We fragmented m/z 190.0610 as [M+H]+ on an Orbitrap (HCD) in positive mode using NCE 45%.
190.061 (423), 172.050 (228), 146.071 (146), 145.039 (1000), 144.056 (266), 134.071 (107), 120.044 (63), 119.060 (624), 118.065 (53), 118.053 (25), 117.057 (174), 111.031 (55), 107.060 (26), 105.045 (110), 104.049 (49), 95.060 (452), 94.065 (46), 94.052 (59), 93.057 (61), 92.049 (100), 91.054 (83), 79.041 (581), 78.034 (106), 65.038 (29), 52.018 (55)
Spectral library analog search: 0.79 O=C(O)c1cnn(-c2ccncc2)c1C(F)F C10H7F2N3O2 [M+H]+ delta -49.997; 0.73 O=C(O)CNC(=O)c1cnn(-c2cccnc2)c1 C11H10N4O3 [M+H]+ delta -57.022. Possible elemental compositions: C9H7N3O2 (-0.5 ppm), C6H11ClF3N (+2.7 ppm). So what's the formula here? C9H7N3O2. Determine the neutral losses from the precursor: H2O (water) to 172.050, CO2 (carbon dioxide) to 146.071, CH2O2 (formic acid (or H2O + CO)) to 144.056. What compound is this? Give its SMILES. O=C(O)c1cnn(-c2ccncc2)c1.
